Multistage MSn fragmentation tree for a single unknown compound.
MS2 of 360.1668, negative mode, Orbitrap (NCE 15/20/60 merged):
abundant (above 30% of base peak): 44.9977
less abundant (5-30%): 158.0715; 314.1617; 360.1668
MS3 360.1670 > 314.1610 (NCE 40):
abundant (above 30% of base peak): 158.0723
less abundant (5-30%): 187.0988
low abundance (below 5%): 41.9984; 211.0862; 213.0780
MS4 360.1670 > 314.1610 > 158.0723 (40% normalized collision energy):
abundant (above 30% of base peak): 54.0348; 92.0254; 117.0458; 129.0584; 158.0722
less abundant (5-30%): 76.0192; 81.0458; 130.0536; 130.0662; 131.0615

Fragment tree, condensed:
C17H22N5O4- -(CH2O2)-> C16H20N5O2- -(C7H12N2O2)-> C9H8N3-
{"adduct": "[M+HCOO]-", "formula": "C16H21N5O2", "smiles": "Cn1nccc1-c1ccc(CNC(=O)NC2CCOCC2)cn1"}
